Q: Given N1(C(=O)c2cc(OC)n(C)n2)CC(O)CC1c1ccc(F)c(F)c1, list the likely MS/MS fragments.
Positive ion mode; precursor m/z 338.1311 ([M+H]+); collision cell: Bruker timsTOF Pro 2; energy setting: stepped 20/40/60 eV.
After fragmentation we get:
m_z: [96.0324,124.0275,139.0511,198.0880,320.1212]
rel: [2,11,100,15,10]
assignment: ["C4H4N2O+",null,null,"C8H12N3O3+","C16H16F2N3O2+"]
